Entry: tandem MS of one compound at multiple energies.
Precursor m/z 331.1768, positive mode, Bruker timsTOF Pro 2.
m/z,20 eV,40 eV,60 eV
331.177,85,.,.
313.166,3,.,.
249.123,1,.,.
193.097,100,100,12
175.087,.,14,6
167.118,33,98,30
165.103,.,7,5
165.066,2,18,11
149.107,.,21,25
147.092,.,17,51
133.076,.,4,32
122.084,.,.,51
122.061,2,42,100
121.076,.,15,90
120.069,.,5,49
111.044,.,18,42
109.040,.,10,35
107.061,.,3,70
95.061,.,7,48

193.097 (C10H13N2O2+) is most intense at low collision energy but is overtaken by 122.061 (C7H8NO+) at high collision energy.
1. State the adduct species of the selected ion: [M+H]+
2. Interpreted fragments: 193.097 C10H13N2O2+; 175.087 C10H11N2O+; 167.118 C9H15N2O+; 165.066 C8H9N2O2+; 149.107 C9H13N2+; 147.092 C9H11N2+; 133.076 C8H9N2+; 122.084 C7H10N2+
3. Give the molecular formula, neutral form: C17H22N4O3
4. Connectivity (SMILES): COc1ccc(CNC(=O)C2CCCOC2c2nccn2C)nc1
